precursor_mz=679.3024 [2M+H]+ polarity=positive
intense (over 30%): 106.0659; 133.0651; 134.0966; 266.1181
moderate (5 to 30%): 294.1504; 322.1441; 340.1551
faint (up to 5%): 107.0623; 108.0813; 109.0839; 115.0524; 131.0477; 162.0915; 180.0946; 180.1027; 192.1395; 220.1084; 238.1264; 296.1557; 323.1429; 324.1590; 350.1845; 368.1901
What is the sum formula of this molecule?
C20H21NO4
Formula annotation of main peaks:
340.1551 C20H22NO4+, 266.1181 C17H16NO2+, 134.0966 C9H12N+, 133.0651 C9H9O+, 106.0659 C7H8N+
Output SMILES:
CC(Cc1ccc(NC(=O)Cc2ccc3c(c2)CCO3)cc1)C(=O)O
MS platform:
Bruker timsTOF Pro 2
Energy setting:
60 eV
Collision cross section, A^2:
266.5
